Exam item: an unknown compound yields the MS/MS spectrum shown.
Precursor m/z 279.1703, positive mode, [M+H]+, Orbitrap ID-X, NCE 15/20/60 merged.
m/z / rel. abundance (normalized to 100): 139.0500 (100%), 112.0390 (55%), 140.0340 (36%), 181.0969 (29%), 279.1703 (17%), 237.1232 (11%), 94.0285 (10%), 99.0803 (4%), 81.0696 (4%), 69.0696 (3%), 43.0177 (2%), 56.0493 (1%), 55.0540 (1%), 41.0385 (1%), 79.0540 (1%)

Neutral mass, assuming [M+H]+: 279.1703 - 1.0073 = 278.1630 Da.
At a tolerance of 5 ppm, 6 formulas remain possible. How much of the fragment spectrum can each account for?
C15H22N2O3 -0.1 ppm, 100%
C13H24F2N2S +0.7 ppm, 23%
C10H23ClN6O +3.0 ppm, 18%
C9H23N6O2P +3.6 ppm, 29%
Consensus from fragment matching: C15H22N2O3 (-0.1 ppm error, RDBE 6).
Subformula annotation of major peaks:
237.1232 C12H17N2O3+, loss of propene (C3H6)
181.0969 C9H13N2O2+, loss of C6H10O
139.0500 C6H7N2O2+, loss of C9H16O
112.0390 C5H6NO2+, loss of C10H17NO
99.0803 C6H11O+, loss of C9H12N2O2
94.0285 C5H4NO+, loss of C10H19NO2
81.0696 C6H9+, loss of C9H14N2O3
69.0696 C5H9+, loss of C10H14N2O3
Substructures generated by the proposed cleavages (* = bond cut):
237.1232 *Oc1cccc(C(=O)NC2(C)CCOCC2)n1
181.0969 *NC(=O)c1cccc(OC(C)C)n1
139.0500 *NC(=O)c1cccc(O*)n1
99.0803 *C1(C)CCOCC1
The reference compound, CC(C)Oc1cccc(C(=O)NC2(C)CCOCC2)n1, has the formula C15H22N2O3.
